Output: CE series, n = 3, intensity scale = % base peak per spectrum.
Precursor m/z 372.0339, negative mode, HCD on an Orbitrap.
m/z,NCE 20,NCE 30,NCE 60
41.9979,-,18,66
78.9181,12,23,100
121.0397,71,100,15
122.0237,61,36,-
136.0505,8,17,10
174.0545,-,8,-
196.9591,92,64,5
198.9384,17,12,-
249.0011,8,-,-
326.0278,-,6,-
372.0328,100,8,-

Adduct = [M-H]-
Fragments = 122.0237 C6H4NO2-, 121.0397 C6H5N2O-, 41.9979 CNO-
Formula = C17H16BrN3O2
Smiles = CCC1=NN(C(=O)c2ccncc2)C(O)(c2ccc(Br)cc2)C1
